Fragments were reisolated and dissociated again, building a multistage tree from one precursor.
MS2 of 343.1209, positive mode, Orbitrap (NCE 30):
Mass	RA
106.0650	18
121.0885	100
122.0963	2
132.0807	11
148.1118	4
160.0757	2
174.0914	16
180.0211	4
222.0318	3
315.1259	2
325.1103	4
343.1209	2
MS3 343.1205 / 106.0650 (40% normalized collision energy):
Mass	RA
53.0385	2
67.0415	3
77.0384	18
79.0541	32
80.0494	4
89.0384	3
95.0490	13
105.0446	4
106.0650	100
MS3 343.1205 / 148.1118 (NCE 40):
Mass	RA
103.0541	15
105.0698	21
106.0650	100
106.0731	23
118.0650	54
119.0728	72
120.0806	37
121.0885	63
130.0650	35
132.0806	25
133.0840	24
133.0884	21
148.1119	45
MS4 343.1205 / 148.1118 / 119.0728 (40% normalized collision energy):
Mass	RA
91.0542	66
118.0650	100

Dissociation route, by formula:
C19H20ClN2O2+, minus C12H12ClNO2 gives C7H8N+
C19H20ClN2O2+, minus C9H6ClNO2 gives C10H14N+, minus C2H5 gives C8H9N+
1. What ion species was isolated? [M+H]+
2. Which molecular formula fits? C19H19ClN2O2
3. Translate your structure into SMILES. CCc1ccc(NC2CC(=O)N(c3ccc(Cl)cc3C)C2=O)cc1
4. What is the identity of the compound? 1-(4-chloro-2-methylphenyl)-3-(4-ethylanilino)-2,5-pyrrolidinedione
